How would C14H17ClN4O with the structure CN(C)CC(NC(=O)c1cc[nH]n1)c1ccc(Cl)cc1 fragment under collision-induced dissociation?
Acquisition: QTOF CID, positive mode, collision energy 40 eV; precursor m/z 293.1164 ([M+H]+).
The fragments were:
95.024 <100> C4H3N2O+
132.081 <10> C9H10N+
139.032 <11> C8H8Cl+
146.097 <43> C10H12N+
147.105 <74> C10H13N+
154.042 <21> C8H9ClN+
167.050 <27>
182.074 <71> C10H13ClN+
